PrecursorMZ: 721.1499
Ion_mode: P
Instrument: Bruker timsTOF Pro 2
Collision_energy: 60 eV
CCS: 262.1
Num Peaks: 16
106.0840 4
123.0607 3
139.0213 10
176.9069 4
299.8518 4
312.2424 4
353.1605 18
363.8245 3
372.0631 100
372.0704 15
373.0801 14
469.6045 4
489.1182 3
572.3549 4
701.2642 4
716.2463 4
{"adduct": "[2M+Na]+", "neutral_mass": "349.0809", "formula": "C15H13F2N5OS", "rdbe": "11", "smiles": "Cc1nc(-c2nnc[nH]2)sc1C(=O)N(C)Cc1ccc(F)cc1F"}
